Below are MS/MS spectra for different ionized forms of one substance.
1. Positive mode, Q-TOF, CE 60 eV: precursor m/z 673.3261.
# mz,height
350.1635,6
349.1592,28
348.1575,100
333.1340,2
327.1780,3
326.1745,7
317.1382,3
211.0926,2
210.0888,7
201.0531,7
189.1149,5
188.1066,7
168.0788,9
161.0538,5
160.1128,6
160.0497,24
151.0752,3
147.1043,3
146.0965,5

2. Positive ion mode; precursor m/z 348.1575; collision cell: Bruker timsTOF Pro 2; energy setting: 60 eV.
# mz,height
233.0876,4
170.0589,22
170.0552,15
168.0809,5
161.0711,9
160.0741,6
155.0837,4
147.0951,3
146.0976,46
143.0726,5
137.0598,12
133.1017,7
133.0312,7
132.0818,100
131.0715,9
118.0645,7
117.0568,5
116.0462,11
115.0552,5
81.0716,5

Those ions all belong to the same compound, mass 325.1684 from 673.3261 as [2M+Na]+, 325.1683 from 348.1575 as [M+Na]+.
formula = C20H23NO3
fragments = from the [2M+Na]+ precursor, 348.1575 C20H23NNaO3+; 210.0888 C12H13NNaO+; 201.0531 C10H10NaO3+; 168.0788 C10H11NNa+; 160.0497 C8H9NaO2+
smiles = COc1cc(C)ccc1OCC(=O)N1c2ccccc2CCC1C
